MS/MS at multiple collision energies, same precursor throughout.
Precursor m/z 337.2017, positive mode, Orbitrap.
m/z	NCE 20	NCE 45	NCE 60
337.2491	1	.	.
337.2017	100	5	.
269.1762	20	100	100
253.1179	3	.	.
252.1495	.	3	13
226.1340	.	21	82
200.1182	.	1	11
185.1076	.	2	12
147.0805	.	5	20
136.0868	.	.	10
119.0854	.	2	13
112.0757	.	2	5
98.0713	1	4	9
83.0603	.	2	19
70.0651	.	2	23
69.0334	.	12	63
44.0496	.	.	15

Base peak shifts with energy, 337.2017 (C20H25N4O+) first, then 269.1762 (C16H21N4+) at the top of the ramp.
Adduct: [M+H]+
Fragments: 269.1762 C16H21N4+, 252.1495 C16H18N3+, 226.1340 C14H16N3+, 200.1182 C12H14N3+, 185.1076 C12H13N2+, 136.0868 C7H10N3+, 83.0603 C4H7N2+, 70.0651 C4H8N+
Formula: C20H24N4O
Smiles: C1CN(c2ccc(-c3ccc(C)cc3C)nn2)CCN1C(=O)C1CC1
